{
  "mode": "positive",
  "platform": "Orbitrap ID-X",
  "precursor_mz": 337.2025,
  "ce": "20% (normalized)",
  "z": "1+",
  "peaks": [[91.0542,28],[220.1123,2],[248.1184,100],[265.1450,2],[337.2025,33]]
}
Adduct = [M+H]+
Candidate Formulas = C12H26ClFN8 (-0.2 ppm), C20H24N4O (+0.6 ppm), C17H33FOS2 (-1.4 ppm), C10H22F2N10O (+1.8 ppm); 14 CHNOPSFCl formulas within 5 ppm
Formula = C20H24N4O
Diagnostic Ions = 91.0542 = benzyl/tropylium
Smiles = c1ccccc1-c1nn(Cc2ccccc2)nc1CNC(C)(C)CO
